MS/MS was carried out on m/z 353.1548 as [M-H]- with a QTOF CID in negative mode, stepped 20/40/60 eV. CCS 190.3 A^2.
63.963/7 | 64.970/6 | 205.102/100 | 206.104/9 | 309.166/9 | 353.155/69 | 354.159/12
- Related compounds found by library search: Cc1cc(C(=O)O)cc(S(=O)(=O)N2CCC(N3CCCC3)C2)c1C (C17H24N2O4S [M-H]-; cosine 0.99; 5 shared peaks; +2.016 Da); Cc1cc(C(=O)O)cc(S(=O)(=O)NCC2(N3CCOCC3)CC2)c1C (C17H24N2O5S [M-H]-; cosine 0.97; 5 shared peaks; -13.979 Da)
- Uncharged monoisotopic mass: 354.1613
- Deduce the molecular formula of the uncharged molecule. C17H26N2O4S
- Product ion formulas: 309.166 C16H25N2O2S-; 205.102 C8H17N2O2S-; 63.963 O2S-
- 2D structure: CCc1ccc(C(=O)O)cc1S(=O)(=O)N1CCN(CC(C)C)CC1
- Identity: 4-ethyl-3-{[4-(2-methylpropyl)piperazin-1-yl]sulfonyl}benzoic acid
